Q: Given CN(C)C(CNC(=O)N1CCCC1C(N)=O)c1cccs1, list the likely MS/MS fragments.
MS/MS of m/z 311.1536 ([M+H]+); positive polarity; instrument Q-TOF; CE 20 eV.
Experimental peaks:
223.0907,100  266.0968,95  141.0668,85  249.0699,54  113.0718,52  311.1549,28  221.0752,9  126.0381,4  70.0665,4  268.1484,3
